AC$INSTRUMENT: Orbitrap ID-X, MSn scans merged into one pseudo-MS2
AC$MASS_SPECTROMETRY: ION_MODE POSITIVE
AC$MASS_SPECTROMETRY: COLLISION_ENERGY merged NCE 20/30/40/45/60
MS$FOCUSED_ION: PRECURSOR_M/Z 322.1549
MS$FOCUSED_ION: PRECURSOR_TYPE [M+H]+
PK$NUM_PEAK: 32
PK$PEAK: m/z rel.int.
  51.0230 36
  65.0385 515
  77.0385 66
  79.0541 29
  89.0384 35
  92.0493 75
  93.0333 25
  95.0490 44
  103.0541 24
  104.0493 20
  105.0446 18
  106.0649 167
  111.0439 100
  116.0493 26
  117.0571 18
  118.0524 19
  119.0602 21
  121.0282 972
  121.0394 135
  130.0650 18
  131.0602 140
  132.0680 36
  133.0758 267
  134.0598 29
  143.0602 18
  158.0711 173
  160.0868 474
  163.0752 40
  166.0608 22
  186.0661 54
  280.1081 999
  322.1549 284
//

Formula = C19H19N3O2
Smiles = CC(C)Oc1ccc(C(=O)Nc2cccc(-c3ccn[nH]3)c2)cc1
